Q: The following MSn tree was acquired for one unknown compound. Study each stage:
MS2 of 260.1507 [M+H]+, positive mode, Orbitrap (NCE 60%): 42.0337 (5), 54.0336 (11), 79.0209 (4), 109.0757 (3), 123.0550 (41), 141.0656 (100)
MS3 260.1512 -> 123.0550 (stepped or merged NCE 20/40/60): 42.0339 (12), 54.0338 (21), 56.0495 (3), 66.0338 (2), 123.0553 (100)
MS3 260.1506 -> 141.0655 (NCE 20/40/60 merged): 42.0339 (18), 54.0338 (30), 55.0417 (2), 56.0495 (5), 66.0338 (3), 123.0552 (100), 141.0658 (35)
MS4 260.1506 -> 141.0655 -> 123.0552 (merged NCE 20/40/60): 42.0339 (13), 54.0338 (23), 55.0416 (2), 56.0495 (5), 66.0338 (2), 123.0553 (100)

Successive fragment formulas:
C13H18N5O+ -(C7H11N3)-> C6H7N2O+
Formula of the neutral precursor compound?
C13H17N5O
Translate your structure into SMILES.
Cc1cc(C(=O)Nc2cccnc2N(C)C)nn1C
